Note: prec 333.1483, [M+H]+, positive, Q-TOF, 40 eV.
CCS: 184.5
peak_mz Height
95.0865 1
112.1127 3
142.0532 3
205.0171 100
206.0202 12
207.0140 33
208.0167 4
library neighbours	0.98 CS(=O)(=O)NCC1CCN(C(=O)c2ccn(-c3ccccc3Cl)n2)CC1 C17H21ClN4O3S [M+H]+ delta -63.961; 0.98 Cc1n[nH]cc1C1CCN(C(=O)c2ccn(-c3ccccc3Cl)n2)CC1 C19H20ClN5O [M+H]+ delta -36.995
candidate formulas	C17H21ClN4O (+1.9 ppm), C12H21FN6O2S (-6.2 ppm), C13H27Cl2FN2O2 (-7.0 ppm); 56 CHNOPSFCl formulas within 10 ppm
formula	C17H21ClN4O
precursor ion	C17H22ClN4O+
fragments	205.0171 C10H6ClN2O+, 142.0532 C9H6N2+, 112.1127 C7H14N+
smiles	CC(N)C1CCCN(C(=O)c2ccn(-c3cccc(Cl)c3)n2)C1
